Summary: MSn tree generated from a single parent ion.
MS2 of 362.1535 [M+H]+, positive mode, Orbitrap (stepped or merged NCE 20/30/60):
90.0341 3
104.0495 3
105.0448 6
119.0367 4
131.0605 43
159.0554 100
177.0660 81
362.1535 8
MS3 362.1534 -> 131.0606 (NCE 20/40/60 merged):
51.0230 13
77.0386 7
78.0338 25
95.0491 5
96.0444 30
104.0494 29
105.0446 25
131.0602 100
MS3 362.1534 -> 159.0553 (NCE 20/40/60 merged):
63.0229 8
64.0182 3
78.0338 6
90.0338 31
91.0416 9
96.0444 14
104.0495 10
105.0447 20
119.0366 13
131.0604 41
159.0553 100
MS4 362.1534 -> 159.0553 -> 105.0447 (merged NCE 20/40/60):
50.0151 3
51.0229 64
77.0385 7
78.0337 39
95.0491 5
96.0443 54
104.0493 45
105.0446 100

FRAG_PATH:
C18H24N3O3S+ -(C10H17NO3S)-> C8H7N2+
C18H24N3O3S+ -(C9H17NO2S)-> C9H7N2O+ -(C3H2O)-> C6H5N2+
1. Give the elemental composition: C18H23N3O3S
2. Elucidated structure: Cc1nc(C(=O)N2CCS(=O)(=O)C3(CCCCC3)C2)c2ccccn12
